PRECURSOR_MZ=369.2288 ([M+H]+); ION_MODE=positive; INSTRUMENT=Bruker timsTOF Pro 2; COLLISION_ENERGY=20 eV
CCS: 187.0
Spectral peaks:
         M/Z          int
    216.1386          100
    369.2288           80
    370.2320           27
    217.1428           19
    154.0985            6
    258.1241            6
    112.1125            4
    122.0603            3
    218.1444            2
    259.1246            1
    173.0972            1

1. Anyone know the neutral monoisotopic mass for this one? 368.2212
2. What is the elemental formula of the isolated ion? C21H29N4O2+
3. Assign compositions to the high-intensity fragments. 258.1241 C14H16N3O2+, 216.1386 C14H18NO+, 154.0985 C7H12N3O+
4. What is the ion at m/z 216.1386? C14H18NO+
5. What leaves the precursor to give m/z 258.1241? C7H13N
6. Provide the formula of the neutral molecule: C21H28N4O2
7. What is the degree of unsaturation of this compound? 10
8. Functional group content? amide, tertiary amine, benzene ring, piperidine, pyrazole
9. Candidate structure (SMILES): C1(NC(=O)Cc2cn(C)nc2C)CC2(CCN(C)CC2)Oc2ccccc21
